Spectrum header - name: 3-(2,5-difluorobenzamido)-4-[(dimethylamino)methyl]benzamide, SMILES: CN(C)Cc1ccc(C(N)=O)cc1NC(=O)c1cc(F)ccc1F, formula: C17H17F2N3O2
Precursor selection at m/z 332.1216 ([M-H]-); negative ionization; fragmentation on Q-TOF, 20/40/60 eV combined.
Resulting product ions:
73.0083[4] "C6H-"
93.0149[29] "C6H2F-"
113.0206[19] "C6H3F2-"
218.0940[100] "C11H12N3O2-"
332.1227[87] "C17H16F2N3O2-"
CCS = 178.8
